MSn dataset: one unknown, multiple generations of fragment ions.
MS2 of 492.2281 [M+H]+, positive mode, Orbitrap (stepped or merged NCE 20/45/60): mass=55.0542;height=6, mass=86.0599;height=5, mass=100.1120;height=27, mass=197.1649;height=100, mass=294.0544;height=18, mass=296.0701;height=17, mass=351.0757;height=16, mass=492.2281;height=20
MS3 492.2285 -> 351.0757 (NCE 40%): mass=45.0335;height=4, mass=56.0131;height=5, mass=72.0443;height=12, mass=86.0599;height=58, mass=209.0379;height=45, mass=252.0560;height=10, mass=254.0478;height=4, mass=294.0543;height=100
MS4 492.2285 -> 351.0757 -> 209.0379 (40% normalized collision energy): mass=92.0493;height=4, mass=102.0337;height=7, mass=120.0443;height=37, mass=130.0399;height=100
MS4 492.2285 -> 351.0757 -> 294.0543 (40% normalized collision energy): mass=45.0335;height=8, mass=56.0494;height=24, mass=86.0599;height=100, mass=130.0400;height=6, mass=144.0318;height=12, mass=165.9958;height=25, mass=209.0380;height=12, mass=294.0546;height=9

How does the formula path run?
C23H34N5O5S+ -(C9H19N)-> C14H15N4O5S+ -(C2H3NO)-> C12H12N3O4S+
1. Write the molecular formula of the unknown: C23H33N5O5S
2. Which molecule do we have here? N-[3-(AZEPAN-1-YL)BUTYL]-5-[4-(MORPHOLINE-4-SULFONYL)PHENYL]-1,3,4-OXADIAZOLE-2-CARBOXAMIDE
3. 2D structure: CC(CCNC(=O)c1nnc(-c2ccc(S(=O)(=O)N3CCOCC3)cc2)o1)N1CCCCCC1
